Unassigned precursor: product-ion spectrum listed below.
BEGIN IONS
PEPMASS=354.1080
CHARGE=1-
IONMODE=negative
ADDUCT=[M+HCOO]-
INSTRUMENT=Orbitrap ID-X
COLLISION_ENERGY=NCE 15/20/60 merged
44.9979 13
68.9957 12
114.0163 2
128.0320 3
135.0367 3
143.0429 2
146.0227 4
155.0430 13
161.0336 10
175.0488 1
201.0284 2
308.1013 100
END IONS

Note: [M+HCOO]- assumed; M = 354.1080 - 44.9982 = 309.1098 Da.
My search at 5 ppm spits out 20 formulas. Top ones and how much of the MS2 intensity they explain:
C10H20FN5OS2 +1.5 ppm, 90%
C13H19F3NO2P -2.4 ppm, 98%
C15H14F3N3O +2.9 ppm, 100%
C15H17F2N3S -4.3 ppm, 93%
C9H16FN5O6 +4.3 ppm, 90%
Tie-break: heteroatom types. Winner C15H14F3N3O (+2.9 ppm, RDBE 9); runner-up C13H19F3NO2P needs more element kinds.
Peak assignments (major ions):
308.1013 C15H13F3N3O-, loss of formic acid from the adduct (CH2O2)
161.0336 C6H4F3N2-, loss of C10H11NO3
155.0430 C7H5F2N2-, loss of C9H10FNO3
146.0227 C6H3F3N-, loss of C10H12N2O3
68.9957 CF3-, loss of C15H15N3O3
Possible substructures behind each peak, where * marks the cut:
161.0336 *Nc1ccc(C(F)(F)F)cn1
146.0227 *c1ccc(C(F)(F)F)cn1
68.9957 *C(F)(F)F
Taken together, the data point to O=C(CNc1ccc(C(F)(F)F)cn1)NCc1ccccc1 (C15H14F3N3O).
